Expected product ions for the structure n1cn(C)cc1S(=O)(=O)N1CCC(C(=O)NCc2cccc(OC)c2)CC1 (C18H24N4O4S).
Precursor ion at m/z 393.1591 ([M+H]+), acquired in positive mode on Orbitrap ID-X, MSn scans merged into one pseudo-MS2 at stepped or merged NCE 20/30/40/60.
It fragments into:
strong (>30%): 91.0541 [C7H7+] 121.0647 [C8H9O+] 163.0172 174.0332 [C5H8N3O2S+] 228.0801 [C9H14N3O2S+] 256.0750 [C10H14N3O3S+] 393.1591 [C18H25N4O4S+]
medium (5-30%): 42.0338 [C2H4N+] 65.0385 [C5H5+] 67.0542 [C5H7+] 78.0463 [C6H6+] 81.0446 [C4H5N2+] 82.0651 [C5H8N+] 110.0600 [C6H8NO+] 131.0273 162.0331 [C4H8N3O2S+]
